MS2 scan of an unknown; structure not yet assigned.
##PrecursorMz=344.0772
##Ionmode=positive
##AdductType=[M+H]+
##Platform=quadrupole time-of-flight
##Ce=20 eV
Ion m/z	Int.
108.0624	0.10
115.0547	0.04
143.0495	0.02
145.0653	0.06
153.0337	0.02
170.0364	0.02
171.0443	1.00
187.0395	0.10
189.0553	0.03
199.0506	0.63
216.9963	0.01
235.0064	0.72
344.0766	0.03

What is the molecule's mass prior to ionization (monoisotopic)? 343.0690
Can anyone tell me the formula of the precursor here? C15H16F2NO4S+
Fragment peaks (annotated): 235.0064 C11H7O4S+; 171.0443 C11H7O2+; 108.0624 C4H8F2N+
Which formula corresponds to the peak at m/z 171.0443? C11H7O2+
The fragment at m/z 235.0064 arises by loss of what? C4H9F2N
What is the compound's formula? C15H15F2NO4S
DBE: 8
Substructure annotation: carboxylic acid, sulfonamide, benzene ring
Exam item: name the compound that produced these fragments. 5-[(2,2-difluoroethyl)(ethyl)sulfamoyl]naphthalene-1-carboxylic acid
Structure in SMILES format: CCN(CC(F)F)S(=O)(=O)c1cccc2c(C(=O)O)cccc12
